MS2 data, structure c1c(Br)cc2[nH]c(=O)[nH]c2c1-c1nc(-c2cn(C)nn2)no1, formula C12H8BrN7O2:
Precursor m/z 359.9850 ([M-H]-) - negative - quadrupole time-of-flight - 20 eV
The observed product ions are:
|| m/z || height || assignment ||
|| 78.9178 || 4 || Br- ||
|| 209.9435 || 5 ||  ||
|| 210.0183 || 3 ||  ||
|| 237.0281 || 30 ||  ||
|| 237.9388 || 4 ||  ||
|| 251.9417 || 9 ||  ||
|| 252.0519 || 12 ||  ||
|| 273.9497 || 12 ||  ||
|| 277.9430 || 2 ||  ||
|| 280.0594 || 5 || C12H6N7O2- ||
|| 288.9604 || 4 ||  ||
|| 316.9548 || 13 ||  ||
|| 359.9856 || 100 || C12H7BrN7O2- ||
